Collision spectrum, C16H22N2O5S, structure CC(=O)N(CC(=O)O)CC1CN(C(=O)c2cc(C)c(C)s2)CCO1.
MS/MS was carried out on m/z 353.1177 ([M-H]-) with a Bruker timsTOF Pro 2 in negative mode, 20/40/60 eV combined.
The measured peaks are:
mass_to_charge <- c(353.118, 311.108, 111.028, 72.045, 155.018, 311.118, 312.116, 312.104, 165.017, 236.077)
rel_int <- c(100, 54, 21, 11, 8, 8, 3, 2, 2, 2)
annotation <- c("C16H21N2O5S-", "C14H19N2O4S-", "C6H7S-", "C3H6NO-", NA, NA, "C14H20N2O4S-", NA, NA, "C12H14NO2S-")
Collision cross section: 181.1
